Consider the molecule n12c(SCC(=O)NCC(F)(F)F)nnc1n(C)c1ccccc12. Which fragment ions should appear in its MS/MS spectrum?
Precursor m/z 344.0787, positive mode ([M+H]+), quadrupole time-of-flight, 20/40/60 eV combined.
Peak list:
344.0794:999 175.0329:739 146.0718:413 245.0499:406 119.0608:309 204.0469:284 131.0610:243 129.0451:116 160.0096:84 203.0394:70 118.0527:65 177.0303:53
